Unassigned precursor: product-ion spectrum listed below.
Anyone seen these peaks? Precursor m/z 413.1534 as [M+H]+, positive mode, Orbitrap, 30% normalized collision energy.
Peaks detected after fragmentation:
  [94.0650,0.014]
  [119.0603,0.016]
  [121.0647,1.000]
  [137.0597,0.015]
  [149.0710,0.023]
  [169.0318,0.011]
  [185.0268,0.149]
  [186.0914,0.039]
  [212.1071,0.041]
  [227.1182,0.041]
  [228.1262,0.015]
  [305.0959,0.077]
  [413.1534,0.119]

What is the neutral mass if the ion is [M+H]+? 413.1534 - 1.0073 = 412.1461 Da.
How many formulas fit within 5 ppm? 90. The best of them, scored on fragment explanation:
C20H18F2N6O2 +0.5 ppm, 100%
C22H24N2O4S +1.1 ppm, 100%
C14H20N8O7 +1.5 ppm, 100%
C22H24N2O4S or C14H20N8O7? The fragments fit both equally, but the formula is C22H24N2O4S (+1.1 ppm, RDBE 12).
Top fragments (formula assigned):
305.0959 C15H17N2O3S+, loss of C7H8O
227.1182 C14H15N2O+, loss of C8H10O3S
212.1071 C14H14NO+, loss of C8H11NO3S
186.0914 C12H12NO+, loss of C10H13NO3S
185.0268 C8H9O3S+, loss of C14H16N2O
121.0647 C8H9O+, loss of C14H16N2O3S
Output: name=2-(4-methoxy-3-methylbenzenesulfonyl)-1-(4-methoxyphenyl)-1H,2H,3H,4H-pyrrolo[1,2-a]pyrazine; formula=C22H24N2O4S; smiles=C1(c2ccc(OC)cc2)c2cccn2CCN1S(=O)(=O)c1ccc(OC)c(C)c1
